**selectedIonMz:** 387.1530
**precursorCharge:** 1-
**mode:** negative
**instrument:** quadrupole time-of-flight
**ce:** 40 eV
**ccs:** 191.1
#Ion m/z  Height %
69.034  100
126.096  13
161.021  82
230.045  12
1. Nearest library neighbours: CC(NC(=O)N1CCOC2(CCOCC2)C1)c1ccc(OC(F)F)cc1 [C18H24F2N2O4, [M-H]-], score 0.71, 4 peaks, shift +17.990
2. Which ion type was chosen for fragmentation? [M-H]-
3. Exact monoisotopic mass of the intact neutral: 388.1610
4. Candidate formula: C18H23F3N2O4
5. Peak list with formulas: 161.021 C7H4F3O-, 69.034 C4H5O-
6. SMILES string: CC(NC(=O)N1CCOC2(CCOCC2)C1)c1ccc(OC(F)(F)F)cc1
